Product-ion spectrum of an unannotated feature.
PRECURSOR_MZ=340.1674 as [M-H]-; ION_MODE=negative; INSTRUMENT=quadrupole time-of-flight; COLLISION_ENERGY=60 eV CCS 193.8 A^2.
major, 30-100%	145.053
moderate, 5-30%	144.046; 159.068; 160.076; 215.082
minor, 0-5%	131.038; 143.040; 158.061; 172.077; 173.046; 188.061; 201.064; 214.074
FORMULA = C19H23N3O3
SMILES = O=C1Nc2cc(C(=O)NC3CCC(=O)NC3C3CC3)ccc2C1(C)C
